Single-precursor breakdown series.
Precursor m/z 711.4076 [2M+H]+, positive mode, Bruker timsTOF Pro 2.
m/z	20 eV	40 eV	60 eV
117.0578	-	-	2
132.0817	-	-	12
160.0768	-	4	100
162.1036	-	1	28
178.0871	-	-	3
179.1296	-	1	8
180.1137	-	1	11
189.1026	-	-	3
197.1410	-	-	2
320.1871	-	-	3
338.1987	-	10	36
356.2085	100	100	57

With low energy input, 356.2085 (C19H26N5O2+) is the prominent product ion; with high energy input, 160.0768 (C10H10NO+) is.
- Peak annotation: 356.2085 C19H26N5O2+; 338.1987 C19H24N5O+; 180.1137 C9H14N3O+; 162.1036 C9H12N3+; 160.0768 C10H10NO+; 132.0817 C9H10N+
- Which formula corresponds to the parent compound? C19H25N5O2
- What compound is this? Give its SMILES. Cc1ccc(C(=O)NCC2CC(c3nncn3C)CC2O)c(C2CC2)n1
